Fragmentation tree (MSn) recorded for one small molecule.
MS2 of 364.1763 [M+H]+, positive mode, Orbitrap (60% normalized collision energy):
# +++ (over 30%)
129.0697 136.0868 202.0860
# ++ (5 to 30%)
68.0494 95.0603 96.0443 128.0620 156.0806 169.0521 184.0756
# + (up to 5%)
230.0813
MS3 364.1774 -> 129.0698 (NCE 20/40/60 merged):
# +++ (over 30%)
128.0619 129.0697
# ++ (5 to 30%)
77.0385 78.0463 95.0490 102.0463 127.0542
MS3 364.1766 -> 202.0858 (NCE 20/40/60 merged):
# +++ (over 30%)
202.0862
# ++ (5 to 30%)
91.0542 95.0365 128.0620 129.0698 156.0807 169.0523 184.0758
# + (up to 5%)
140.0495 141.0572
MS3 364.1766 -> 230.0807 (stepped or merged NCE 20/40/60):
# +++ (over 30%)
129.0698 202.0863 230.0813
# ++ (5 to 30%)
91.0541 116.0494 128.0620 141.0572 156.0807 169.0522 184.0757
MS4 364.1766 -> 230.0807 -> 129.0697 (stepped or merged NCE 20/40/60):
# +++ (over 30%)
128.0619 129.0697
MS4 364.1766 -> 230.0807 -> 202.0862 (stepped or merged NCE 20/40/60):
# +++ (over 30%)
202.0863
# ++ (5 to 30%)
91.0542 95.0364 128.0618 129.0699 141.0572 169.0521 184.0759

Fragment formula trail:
C20H22N5O2+ -(C9H12N)-> C11H10N4O2+ -(CO)-> C10H10N4O+
1. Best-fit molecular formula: C20H21N5O2
2. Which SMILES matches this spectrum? Cc1cccc(Oc2ccc(C(=O)NC3CCc4nnc(C)n4C3)nc2)c1
